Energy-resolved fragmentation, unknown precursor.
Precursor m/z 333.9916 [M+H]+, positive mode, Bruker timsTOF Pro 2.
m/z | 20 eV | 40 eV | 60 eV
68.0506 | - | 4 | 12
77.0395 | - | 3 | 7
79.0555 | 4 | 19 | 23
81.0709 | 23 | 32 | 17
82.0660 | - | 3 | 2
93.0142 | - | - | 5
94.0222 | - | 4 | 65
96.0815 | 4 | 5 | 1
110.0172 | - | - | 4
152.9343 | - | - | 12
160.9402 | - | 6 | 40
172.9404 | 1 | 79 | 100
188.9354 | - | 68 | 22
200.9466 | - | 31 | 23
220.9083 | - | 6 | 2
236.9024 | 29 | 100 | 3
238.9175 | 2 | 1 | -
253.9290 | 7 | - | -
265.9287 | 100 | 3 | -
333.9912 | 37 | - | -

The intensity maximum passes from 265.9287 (C7H6BrFNO2S+) at low energy to 172.9404 (C6H3BrF+) at high energy.
What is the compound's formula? C12H13BrFNO2S
Assigned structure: O=S(=O)(c1c(F)cccc1Br)N1CC2CCC1C2
